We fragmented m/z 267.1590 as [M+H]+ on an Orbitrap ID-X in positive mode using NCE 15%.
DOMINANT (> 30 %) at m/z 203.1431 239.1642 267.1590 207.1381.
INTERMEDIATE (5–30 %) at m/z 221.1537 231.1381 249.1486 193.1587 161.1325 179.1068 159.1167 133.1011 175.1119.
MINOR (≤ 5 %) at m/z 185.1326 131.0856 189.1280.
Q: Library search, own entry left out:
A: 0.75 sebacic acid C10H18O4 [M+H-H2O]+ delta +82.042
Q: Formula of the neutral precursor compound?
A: C15H22O4
Q: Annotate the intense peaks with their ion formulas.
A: 249.1486 C15H21O3+, 239.1642 C14H23O3+, 231.1381 C15H19O2+, 221.1537 C14H21O2+, 207.1381 C13H19O2+, 203.1431 C14H19O+, 193.1587 C13H21O+, 161.1325 C12H17+
Q: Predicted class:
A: Dioxolopyrans
Q: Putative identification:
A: Deoxyartemisinin
Q: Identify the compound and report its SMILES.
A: CC1CCC2C(C)C(=O)OC3OC4(C)CCC1C32O4
